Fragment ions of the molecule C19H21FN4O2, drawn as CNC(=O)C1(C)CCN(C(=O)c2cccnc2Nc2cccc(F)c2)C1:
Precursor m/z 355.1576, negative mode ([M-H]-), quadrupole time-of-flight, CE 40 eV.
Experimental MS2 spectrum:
98.0604 <0.03> 110.0410 <0.04> 112.0758 <0.40>
128.0723 <0.07> 142.0095 <0.02> 159.0357 <0.03>
185.0503 <0.23> 187.0673 <1.00> 212.0642 <0.09>
215.0610 <0.06> 230.0652 <0.05> 230.0747 <0.04>
298.1364 <0.05> 355.1558 <0.11>
CCS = 196.5
